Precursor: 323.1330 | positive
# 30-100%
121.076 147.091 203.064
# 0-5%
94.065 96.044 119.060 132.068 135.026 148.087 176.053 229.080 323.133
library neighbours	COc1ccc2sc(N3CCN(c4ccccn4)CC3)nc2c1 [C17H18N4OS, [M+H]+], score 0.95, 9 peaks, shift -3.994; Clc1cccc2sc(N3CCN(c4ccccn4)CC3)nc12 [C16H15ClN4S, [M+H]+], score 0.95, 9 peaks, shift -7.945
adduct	[M+H]+
candidate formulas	C18H18N4S (+1.6 ppm), C15H25ClFO2P (-2.3 ppm), C16H20FN2O2P (+3.4 ppm); 26 CHNOPSFCl formulas within 5 ppm
formula	C18H18N4S
groups	benzene ring; pyridine; piperazine; thiazole
smiles	c1ccc(-c2csc(N3CCN(c4ccccn4)CC3)n2)cc1
instrument	Orbitrap ID-X
collision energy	45% (normalized)
